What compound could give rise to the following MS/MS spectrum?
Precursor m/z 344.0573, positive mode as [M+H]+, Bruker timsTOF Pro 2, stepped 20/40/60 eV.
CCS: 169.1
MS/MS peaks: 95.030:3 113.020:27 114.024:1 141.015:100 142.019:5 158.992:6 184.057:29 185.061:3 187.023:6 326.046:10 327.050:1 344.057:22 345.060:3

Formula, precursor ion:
C15H13F3NO3S+
Give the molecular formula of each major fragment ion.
326.046 C15H11F3NO2S+; 184.057 C9H8F2NO+
What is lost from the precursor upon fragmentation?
H2O (water) to 326.046
Composition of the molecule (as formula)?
C15H12F3NO3S
Q: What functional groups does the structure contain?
amide, sulfone, benzene ring, aryl fluoride
Best-matching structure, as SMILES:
O=C(NCCS(=O)(=O)c1ccccc1F)c1cc(F)ccc1F
